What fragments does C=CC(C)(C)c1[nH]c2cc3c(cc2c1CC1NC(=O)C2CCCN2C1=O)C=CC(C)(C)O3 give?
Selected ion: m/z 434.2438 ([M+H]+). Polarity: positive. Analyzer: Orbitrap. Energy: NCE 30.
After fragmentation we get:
- (378.182, 16) "C22H24N3O3+"
- (366.181, 38) "C21H24N3O3+"
- (281.174, 3)
- (280.170, 35) "C19H22NO+"
- (252.102, 5) "C16H14NO2+"
- (226.123, 3) "C15H16NO+"
- (214.123, 3) "C14H16NO+"
- (212.107, 100) "C14H14NO+"
